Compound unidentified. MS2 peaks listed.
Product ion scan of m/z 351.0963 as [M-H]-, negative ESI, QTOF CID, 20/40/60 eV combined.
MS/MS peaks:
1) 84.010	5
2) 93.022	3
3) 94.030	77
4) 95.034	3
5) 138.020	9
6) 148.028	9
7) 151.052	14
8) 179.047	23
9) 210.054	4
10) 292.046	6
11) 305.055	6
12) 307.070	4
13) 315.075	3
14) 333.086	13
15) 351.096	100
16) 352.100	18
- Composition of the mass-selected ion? C17H14F3N2O3-
- Neutral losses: H2O (water) to 333.086
- From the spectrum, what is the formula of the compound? C17H15F3N2O3
- Index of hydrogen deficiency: 10
- Any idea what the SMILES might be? O=C(c1cccc(=O)[nH]1)N1CC(O)CC1c1cccc(C(F)(F)F)c1
